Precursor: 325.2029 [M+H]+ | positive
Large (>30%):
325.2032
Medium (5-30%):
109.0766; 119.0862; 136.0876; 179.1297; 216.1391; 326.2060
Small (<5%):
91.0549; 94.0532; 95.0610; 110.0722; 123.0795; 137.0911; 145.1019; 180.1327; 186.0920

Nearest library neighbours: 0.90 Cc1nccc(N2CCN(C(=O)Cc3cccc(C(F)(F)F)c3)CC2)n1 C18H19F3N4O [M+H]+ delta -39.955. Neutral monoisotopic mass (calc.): 324.1950. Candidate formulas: C11H26ClFN8 (+1.0 ppm), C19H24N4O (+1.9 ppm), C9H22F2N10O (+3.1 ppm), C12H21FN10 (+6.6 ppm), C16H28N4OS (-8.5 ppm); 24 CHNOPSFCl formulas within 10 ppm. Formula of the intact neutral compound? C19H24N4O. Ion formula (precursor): C19H25N4O+. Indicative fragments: 91.0549 = benzyl/tropylium. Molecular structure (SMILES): Cc1ccc(C)c(CC(=O)N2CCN(c3ccnc(C)n3)CC2)c1. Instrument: Bruker timsTOF Pro 2. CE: 20/40/60 eV combined. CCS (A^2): 180.1.
